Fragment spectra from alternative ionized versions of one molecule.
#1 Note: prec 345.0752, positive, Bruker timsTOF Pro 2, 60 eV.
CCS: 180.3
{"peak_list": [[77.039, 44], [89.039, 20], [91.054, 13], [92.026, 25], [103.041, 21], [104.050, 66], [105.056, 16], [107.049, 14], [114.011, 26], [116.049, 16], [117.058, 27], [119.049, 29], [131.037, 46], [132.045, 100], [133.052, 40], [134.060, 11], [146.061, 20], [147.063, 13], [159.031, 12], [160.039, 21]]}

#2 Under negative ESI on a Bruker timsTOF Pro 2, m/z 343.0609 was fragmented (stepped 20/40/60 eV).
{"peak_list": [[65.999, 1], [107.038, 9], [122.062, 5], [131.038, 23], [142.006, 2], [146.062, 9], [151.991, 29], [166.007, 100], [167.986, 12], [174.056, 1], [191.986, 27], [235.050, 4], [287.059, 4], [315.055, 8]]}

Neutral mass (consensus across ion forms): 344.0679 from 345.0752 as [M+H]+, 344.0682 from 343.0609 as [M-H]-
Formula	C16H13ClN4O3
Fragments	from the [M+H]+ precursor, 114.011 C5H5ClN+; 107.049 C7H7O+; 91.054 C7H7+; 89.039 C7H5+; 77.039 C6H5+
Smiles	COc1cccc(-n2cc(C(=O)Nc3cccc(Cl)c3O)nn2)c1
Name	N-(3-chloro-2-hydroxyphenyl)-1-(3-methoxyphenyl)-1H-1,2,3-triazole-4-carboxamide
